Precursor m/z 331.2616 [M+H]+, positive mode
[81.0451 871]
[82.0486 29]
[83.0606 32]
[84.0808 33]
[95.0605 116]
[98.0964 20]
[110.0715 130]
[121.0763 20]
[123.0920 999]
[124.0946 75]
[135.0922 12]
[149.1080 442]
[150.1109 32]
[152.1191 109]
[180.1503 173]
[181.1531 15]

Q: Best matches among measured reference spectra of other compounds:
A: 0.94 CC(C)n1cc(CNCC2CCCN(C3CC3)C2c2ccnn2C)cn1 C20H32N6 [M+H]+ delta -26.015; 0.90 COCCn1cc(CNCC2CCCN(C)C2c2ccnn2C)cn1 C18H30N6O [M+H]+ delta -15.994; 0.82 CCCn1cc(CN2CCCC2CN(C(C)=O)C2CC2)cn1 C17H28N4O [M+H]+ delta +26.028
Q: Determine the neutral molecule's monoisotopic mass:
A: 330.2532
Q: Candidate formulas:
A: C15H31FN6O (0.0 ppm), C20H33F3 (+2.7 ppm), C18H30N6 (+3.4 ppm), C15H34N6S (-6.8 ppm); 8 CHNOPSFCl formulas within 10 ppm
Q: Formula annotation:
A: C18H30N6
Q: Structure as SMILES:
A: CC(C)n1cc(CNCC2CCCN(C)C2c2ccnn2C)cn1
Q: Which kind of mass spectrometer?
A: Bruker timsTOF Pro 2
Q: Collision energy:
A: 40 eV
Q: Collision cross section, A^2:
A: 184.5
